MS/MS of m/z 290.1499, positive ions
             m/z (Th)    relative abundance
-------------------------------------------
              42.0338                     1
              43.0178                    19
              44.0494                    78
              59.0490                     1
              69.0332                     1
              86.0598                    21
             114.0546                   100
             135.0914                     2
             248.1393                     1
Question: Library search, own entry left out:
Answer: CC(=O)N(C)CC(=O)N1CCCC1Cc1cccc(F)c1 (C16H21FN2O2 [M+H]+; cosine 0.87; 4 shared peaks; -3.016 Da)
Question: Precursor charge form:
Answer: [M+H]+
Question: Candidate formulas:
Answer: C15H19N3O3 (-0.1 ppm), C12H23ClF3NO (+2.1 ppm), C11H23F3NO2P (+2.7 ppm), C12H20FN3O4 (-4.0 ppm); 11 CHNOPSFCl formulas within 5 ppm
Question: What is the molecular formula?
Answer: C15H19N3O3
Question: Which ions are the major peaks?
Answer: 114.0546 C5H8NO2+, 86.0598 C4H8NO+, 44.0494 C2H6N+, 43.0178 C2H3O+
Question: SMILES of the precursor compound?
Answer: CC(=O)N(C)CC(=O)N1c2ccccc2NC(=O)CC1C
Question: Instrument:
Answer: Orbitrap ID-X, MSn scans merged into one pseudo-MS2
Question: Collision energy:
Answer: NCE 15/20/40/60 merged
